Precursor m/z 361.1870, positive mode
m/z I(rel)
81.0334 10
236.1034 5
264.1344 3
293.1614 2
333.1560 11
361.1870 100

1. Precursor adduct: [M+H]+
2. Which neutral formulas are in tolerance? C18H24N4O4 (-0.1 ppm), C16H32ClF2O2P (+0.2 ppm), C11H24N10O2S (-2.0 ppm), C19H20N8 (-3.8 ppm), C16H29N2O5P (-4.7 ppm); 32 CHNOPSFCl formulas within 5 ppm
3. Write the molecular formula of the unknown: C18H24N4O4
4. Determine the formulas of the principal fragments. 333.1560 C16H21N4O4+; 236.1034 C11H14N3O3+; 81.0334 C5H5O+
5. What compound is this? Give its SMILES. CCn1c(N2CCCC(C(=O)NCc3ccco3)C2)cc(=O)n(C)c1=O
6. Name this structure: 1-(3-ETHYL-1-METHYL-2,6-DIOXO-1,2,3,6-TETRAHYDROPYRIMIDIN-4-YL)-N-[(FURAN-2-YL)METHYL]PIPERIDINE-3-CARBOXAMIDE
7. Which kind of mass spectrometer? Orbitrap ID-X
8. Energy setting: 20% (normalized)
